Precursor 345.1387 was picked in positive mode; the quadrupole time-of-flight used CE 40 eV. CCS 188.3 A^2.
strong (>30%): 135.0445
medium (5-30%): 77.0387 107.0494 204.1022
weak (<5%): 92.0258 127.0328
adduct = [M+H-H2O]+
neutral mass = 362.1413
fragments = 204.1022 C12H14NO2+; 135.0445 C8H7O2+; 107.0494 C7H7O+; 77.0387 C6H5+
formula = C17H22N4O3S
rdbe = 9
groups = amide, aniline nitrogen, thioether, benzene ring, pyrimidine
smiles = CCOc1ccc(NC(=O)CSc2nc(C)cc(N)n2)cc1OCC
